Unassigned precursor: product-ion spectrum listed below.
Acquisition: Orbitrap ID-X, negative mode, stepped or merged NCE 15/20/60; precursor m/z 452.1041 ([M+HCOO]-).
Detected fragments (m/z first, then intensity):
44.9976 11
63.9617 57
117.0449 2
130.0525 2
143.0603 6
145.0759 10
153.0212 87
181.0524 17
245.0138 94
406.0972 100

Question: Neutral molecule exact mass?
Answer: 407.1070
Question: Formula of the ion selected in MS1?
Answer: C20H23ClN3O5S-
Question: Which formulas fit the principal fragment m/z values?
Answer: 406.0972 C19H21ClN3O3S-; 145.0759 C9H9N2-; 143.0603 C9H7N2-; 63.9617 O2S-
Question: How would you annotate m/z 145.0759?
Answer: C9H9N2-
Question: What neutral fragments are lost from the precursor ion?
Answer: CH2O2 (formic acid from the adduct) to 406.0972
Question: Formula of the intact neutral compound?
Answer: C19H22ClN3O3S
Question: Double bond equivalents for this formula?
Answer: 10
Question: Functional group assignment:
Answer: aniline nitrogen, sulfonamide, urea, benzene ring, aryl chloride
Question: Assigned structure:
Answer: O=C(NCCCc1ccccc1)Nc1ccc(Cl)c(N2CCCS2(=O)=O)c1
